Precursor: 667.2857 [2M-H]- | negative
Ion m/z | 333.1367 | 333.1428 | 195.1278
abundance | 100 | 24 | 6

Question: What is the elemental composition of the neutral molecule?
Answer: C16H22N4O2S
Question: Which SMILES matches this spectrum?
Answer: C(=O)(CCc1ccsc1)N1CCOC(c2nc(CCC)n[nH]2)C1
Question: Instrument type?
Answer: Bruker timsTOF Pro 2
Question: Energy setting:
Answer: 20 eV
Question: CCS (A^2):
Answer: 255.6
